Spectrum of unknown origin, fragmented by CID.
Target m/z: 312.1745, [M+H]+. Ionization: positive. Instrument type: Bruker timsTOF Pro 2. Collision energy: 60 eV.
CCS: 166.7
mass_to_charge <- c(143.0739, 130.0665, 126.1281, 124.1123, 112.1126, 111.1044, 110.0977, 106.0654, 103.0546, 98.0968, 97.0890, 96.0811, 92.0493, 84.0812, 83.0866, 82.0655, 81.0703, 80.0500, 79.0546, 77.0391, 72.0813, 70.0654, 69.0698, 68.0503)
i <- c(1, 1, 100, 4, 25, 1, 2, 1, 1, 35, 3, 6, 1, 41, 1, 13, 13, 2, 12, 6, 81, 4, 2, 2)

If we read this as [M+H]+, the neutral should be 312.1745 - 1.0073 = 311.1672 Da.
Mass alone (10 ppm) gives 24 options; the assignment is C15H25N3O2S, error +1.5 ppm, RDBE 5.
Breaking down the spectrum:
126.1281 C8H16N+, loss of C7H10N2O2S
112.1126 C7H14N+, loss of C8H12N2O2S
98.0968 C6H12N+, loss of C9H14N2O2S
84.0812 C5H10N+, loss of C10H16N2O2S; tetrahydropyridinium (piperidine type)
82.0655 C5H8N+, loss of C10H18N2O2S
81.0703 C6H9+, loss of C9H17N3O2S
72.0813 C4H10N+, loss of C11H16N2O2S
Confirmed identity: 2-{[(1-ethylpiperidin-2-yl)methyl]amino}-N-methylbenzene-1-sulfonamide, C15H25N3O2S, CCN1CCCCC1CNc1ccccc1S(=O)(=O)NC
